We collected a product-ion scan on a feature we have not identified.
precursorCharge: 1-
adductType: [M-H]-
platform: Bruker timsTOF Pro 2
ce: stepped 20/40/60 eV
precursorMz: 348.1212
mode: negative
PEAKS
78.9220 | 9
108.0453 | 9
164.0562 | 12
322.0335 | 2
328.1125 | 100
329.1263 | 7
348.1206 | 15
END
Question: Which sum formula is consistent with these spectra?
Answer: C17H20FN3O2S
Question: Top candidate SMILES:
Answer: Cn1ccc(C(=O)NCC2CC(F)CN2Cc2cccs2)cc1=O
